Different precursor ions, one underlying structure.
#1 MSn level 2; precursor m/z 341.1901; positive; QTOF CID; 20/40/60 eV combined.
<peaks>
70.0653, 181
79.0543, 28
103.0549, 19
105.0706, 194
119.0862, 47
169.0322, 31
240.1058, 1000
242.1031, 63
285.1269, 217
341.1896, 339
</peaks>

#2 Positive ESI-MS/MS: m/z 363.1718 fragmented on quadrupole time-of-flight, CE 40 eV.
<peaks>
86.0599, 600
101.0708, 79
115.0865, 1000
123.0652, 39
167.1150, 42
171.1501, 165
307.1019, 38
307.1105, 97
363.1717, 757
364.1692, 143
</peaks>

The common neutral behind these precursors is 340.1828 from 341.1901 as [M+H]+, 340.1826 from 363.1718 as [M+Na]+.
Q: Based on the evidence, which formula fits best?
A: C17H28N2O3S
Q: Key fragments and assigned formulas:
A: from the [M+Na]+ precursor, 171.1501 C9H19N2O+, 167.1150 C7H16N2NaO+, 115.0865 C5H11N2O+, 101.0708 C4H9N2O+, 86.0599 C4H8NO+
Q: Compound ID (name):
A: N-tert-butyl-2-{[2-(2,5-dimethylbenzenesulfonyl)ethyl](methyl)amino}acetamide
Q: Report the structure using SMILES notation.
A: Cc1ccc(C)c(S(=O)(=O)CCN(C)CC(=O)NC(C)(C)C)c1
